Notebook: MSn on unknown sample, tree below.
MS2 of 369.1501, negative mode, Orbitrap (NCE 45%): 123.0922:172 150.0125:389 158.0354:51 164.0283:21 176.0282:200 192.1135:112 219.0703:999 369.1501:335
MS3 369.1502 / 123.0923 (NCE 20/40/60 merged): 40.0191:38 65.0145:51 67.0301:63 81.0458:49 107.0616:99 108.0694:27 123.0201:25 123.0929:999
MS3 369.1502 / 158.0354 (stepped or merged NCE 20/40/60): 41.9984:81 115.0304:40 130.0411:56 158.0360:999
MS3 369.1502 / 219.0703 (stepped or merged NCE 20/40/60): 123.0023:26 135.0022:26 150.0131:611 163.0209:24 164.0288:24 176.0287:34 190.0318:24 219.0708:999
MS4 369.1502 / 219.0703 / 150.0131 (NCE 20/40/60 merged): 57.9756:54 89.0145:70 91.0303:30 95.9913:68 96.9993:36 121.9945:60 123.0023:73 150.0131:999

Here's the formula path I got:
C18H21N6OS-, minus C11H10N4OS gives C7H11N2-
C18H21N6OS-, minus C10H17N3S gives C8H4N3O-
C18H21N6OS-, minus C8H10N2O gives C10H11N4S-, minus C4H7N gives C6H4N3S-
{"adduct": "[M-H]-", "formula": "C18H22N6OS", "smiles": "C1CN(c2ncnc3sccc23)CCN1C(=O)c1cn[nH]c1C(C)(C)C"}
